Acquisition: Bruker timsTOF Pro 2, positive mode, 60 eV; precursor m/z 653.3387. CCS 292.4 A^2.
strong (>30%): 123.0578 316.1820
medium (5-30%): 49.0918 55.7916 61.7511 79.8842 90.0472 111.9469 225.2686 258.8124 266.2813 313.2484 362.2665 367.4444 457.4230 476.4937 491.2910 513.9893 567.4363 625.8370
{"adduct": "[2M+Na]+", "neutral_mass": "315.1747", "formula": "C18H22FN3O", "rdbe": "9", "smiles": "CCc1cc(C(=O)N2CCCC2(C)Cc2cccc(F)c2)[nH]n1"}
